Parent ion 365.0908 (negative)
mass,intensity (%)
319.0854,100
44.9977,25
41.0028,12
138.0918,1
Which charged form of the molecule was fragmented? [M+HCOO]-
Exact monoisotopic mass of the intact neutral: 320.0928
Formula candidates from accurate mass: C16H17ClN2O3 (-0.5 ppm), C13H21Cl2F3O (+1.4 ppm), C11H18Cl2N6O (+2.1 ppm), C10H12N10OS (+3.0 ppm), C12H18F2N4S2 (-4.7 ppm); 33 CHNOPSFCl formulas within 5 ppm
Determine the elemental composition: C16H17ClN2O3
Which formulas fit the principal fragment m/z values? 319.0854 C16H16ClN2O3-; 41.0028 C2HO-
What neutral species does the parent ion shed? CH2O2 (formic acid from the adduct) to 319.0854
Ring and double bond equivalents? 9
Which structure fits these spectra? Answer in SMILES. CC1(NC(=O)c2cc(-c3cccc(Cl)c3)no2)CCOCC1
Which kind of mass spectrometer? Orbitrap ID-X
CE: NCE 20
